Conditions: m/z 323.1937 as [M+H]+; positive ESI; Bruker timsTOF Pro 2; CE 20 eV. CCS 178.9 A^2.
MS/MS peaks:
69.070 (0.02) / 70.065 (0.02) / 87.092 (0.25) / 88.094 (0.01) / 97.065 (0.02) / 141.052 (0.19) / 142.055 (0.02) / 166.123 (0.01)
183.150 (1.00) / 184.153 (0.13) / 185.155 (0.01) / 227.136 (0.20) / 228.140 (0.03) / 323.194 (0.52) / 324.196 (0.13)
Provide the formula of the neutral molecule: C18H24F2N2O
What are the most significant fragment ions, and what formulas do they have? 227.136 C12H17F2N2+; 183.150 C10H19N2O+; 141.052 C8H7F2+; 87.092 C4H11N2+
Indicative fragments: 70.065 = pyrrolinium (proline/pyrrolidine immonium)
Resolved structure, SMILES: C1(NC(C)c2cc(F)cc(F)c2)CCN(C(=O)C2CCCC2)C1
